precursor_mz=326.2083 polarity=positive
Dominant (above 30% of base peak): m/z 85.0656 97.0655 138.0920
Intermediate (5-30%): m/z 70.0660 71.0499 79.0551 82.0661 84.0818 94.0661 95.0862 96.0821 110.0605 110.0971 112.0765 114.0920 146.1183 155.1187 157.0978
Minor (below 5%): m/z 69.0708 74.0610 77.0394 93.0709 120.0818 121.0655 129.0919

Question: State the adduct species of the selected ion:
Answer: [M+H]+
Question: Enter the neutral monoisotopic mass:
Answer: 325.2002
Question: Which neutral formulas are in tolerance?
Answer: C14H32NO5P (-2.4 ppm), C16H27N3O4 (+2.7 ppm), C11H28ClN7O2 (+5.3 ppm); 22 CHNOPSFCl formulas within 10 ppm
Question: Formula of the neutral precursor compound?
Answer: C16H27N3O4
Question: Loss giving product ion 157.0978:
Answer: C9H15NO2
Question: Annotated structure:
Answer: COCC(NC(=O)NC1CCC(=O)NC12CCC2)C1CCCO1
Question: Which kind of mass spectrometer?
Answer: Bruker timsTOF Pro 2
Question: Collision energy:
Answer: 40 eV
Question: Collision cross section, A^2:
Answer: 180.5
